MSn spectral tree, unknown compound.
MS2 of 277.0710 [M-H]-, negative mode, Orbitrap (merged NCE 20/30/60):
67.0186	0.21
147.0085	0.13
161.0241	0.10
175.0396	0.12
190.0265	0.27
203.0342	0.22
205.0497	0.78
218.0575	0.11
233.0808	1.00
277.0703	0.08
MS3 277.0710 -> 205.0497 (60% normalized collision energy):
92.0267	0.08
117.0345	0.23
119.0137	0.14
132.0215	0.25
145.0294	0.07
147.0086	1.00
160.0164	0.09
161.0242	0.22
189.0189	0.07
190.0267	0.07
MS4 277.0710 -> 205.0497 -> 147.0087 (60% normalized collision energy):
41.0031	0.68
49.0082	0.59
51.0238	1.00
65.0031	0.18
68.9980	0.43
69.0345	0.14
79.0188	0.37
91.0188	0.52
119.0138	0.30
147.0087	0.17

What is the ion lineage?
C14H13O6- -(C3H4O2)-> C11H9O4- -(C3H6O)-> C8H3O3-
FORMULA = C14H14O6
SMILES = C(CC(=O)O)c1cc(=O)c2c(OC)cc(OC)cc2o1
